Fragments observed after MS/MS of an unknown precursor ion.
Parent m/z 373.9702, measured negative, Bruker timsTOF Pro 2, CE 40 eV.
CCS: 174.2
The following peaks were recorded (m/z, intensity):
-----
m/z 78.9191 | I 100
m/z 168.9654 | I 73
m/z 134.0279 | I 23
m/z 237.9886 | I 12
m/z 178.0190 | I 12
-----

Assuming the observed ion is [M-H]-, M is 373.9702 + 1.0073 = 374.9775 Da.
Elemental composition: C13H14BrNO5S, -0.3 ppm, RDBE 7.
Assigned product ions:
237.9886 C10H9BrNO-, loss of C3H4O4S
178.0190 C5H8NO4S-, loss of C8H5BrO
168.9654 C7H6Br-, loss of C6H7NO5S
134.0279 C4H8NO2S-, loss of C9H5BrO3
78.9191 Br-, loss of C13H13NO5S; bromide
Proposed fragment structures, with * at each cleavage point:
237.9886 *CCN(*)C(=O)Cc1ccc(Br)cc1
178.0190 *N1CCS(=O)(=O)CC1C(=O)O
168.9654 *Cc1ccc(Br)cc1
134.0279 *C1CS(=O)(=O)CCN1*
Taken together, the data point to O=C(O)C1CS(=O)(=O)CCN1C(=O)Cc1ccc(Br)cc1 (C13H14BrNO5S).
